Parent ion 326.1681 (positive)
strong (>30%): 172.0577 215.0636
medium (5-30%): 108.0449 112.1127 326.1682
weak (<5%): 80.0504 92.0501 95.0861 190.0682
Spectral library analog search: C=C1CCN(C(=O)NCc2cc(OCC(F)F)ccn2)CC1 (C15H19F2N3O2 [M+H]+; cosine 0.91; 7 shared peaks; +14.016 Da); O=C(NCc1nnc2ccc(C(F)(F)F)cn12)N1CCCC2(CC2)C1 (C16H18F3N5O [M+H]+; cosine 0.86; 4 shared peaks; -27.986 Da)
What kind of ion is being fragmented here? [M+H]+
Formula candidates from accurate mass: C16H21F2N3O2 (+2.0 ppm), C10H23N5O7 (+3.3 ppm), C21H24ClN (+3.4 ppm), C11H22ClF2N7 (+4.6 ppm), C9H18F3N9O (+6.7 ppm); 29 CHNOPSFCl formulas within 10 ppm
Write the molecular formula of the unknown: C16H21F2N3O2
Major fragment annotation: 215.0636 C9H9F2N2O2+; 172.0577 C8H8F2NO+; 112.1127 C7H14N+; 108.0449 C6H6NO+; 95.0861 C7H11+
What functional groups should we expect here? urea, pyridine, pyrrolidine
Structural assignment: O=C(NCc1cc(OCC(F)F)ccn1)N1CC2CCCC2C1
MS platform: Bruker timsTOF Pro 2
Which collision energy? 20/40/60 eV combined
CCS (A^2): 180.9
